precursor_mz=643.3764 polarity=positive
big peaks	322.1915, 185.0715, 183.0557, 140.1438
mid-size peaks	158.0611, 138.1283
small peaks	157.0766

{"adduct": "[2M+H]+", "formula": "C20H23N3O", "smiles": "O=C(c1ccccc1-c1cncnc1)N1CCC2(CCCCC2)C1", "instrument": "Bruker timsTOF Pro 2", "collision_energy": "60 eV", "ccs": "258.3"}
